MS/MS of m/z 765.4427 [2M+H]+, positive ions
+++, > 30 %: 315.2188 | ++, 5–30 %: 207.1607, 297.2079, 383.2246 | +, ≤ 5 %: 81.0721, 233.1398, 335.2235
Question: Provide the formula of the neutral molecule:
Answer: C19H28F2N4O2
Question: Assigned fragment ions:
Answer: 297.2079 C18H25N4+; 233.1398 C12H17N4O+; 207.1607 C11H19N4+
Question: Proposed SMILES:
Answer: O=C(C1CCC(OC(F)F)CC1)N1CCC(c2nnc3n2CCCC3)CC1
Question: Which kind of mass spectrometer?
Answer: Bruker timsTOF Pro 2
Question: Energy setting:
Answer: 60 eV
Question: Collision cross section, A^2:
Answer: 272.2
